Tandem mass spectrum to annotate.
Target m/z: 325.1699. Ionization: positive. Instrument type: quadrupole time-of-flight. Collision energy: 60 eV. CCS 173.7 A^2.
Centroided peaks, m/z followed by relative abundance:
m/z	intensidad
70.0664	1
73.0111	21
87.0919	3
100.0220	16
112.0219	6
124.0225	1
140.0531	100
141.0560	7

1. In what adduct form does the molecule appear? [M+H]+
2. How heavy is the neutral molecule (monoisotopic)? 324.1620
3. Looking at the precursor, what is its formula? C15H25N4O2S+
4. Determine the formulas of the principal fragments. 140.0531 C7H10NS+; 100.0220 C4H6NS+
5. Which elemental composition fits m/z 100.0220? C4H6NS+
6. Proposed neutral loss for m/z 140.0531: C8H15N3O2
7. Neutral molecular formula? C15H24N4O2S
8. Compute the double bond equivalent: 6
9. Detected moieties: amide, secondary amine, piperazine, thiazole
10. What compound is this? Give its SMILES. CC(=O)N1CCN(C(=O)CNC(C)(C)c2ncc(C)s2)CC1
